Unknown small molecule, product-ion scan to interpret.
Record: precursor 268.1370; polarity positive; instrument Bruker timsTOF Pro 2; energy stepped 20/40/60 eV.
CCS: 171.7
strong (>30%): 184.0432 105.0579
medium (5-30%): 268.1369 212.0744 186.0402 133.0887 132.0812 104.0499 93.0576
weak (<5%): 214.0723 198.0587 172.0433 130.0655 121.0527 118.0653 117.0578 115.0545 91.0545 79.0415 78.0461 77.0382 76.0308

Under [M+H-H2O]+, neutral M equals 268.1370 + 17.0033 = 285.1403 Da.
Candidates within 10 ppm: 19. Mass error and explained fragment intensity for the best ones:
C12H17F2N5O +0.6 ppm, 96%
C14H23NO3S +1.5 ppm, 97%
C8H24N5O2PS +5.1 ppm, 88%
Highest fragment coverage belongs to C14H23NO3S, which deviates by +1.5 ppm and has RDBE 4.
Working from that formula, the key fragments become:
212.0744 C10H14NO2S+, loss of C4H8
184.0432 C8H10NO2S+, loss of C6H12
133.0887 C9H11N+, loss of C5H11O2S
132.0812 C9H10N+, loss of C5H12O2S
105.0579 C7H7N+, loss of C7H15O2S
104.0499 C7H6N+, loss of C7H16O2S
93.0576 C6H7N+, loss of C8H15O2S
Pieces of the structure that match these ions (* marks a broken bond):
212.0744 *C(*)(C)CNc1ccc(S(C)(=O)=O)cc1
184.0432 *CNc1ccc(S(C)(=O)=O)cc1
105.0579 *CNc1ccc(*)cc1
104.0499 *CNc1ccc(*)cc1
Confirmed: CCC(C)C(C)(O)CNc1ccc(S(C)(=O)=O)cc1 (C14H23NO3S).
Record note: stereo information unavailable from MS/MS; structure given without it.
